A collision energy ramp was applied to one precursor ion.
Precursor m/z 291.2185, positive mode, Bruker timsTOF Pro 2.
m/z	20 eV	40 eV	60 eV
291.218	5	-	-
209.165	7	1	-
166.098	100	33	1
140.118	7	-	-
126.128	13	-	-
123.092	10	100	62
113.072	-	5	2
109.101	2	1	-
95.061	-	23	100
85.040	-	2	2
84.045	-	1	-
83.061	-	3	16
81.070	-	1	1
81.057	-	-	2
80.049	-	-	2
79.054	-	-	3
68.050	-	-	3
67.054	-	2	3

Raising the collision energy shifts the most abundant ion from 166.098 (C8H12N3O+) to 95.061 (C5H7N2+).
Adduct: [M+H]+
Formula: C16H26N4O
Name: 3-(2,2-dicyclopropylethyl)-1-[3-(4-methyl-1H-pyrazol-1-yl)propyl]urea
Smiles: Cc1cnn(CCCNC(=O)NCC(C2CC2)C2CC2)c1
